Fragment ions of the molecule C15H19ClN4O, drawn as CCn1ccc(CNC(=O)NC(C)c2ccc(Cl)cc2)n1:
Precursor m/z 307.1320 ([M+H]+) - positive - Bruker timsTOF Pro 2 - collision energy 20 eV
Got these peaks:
   mass/charge            int          label
--------------------------------------------
        81.046             28        C4H5N2+
       109.077            999        C6H9N2+
       126.103            325       C6H12N3+
       139.032            152        C8H8Cl+
       152.083             28      C7H10N3O+
       169.109             36      C7H13N4O+
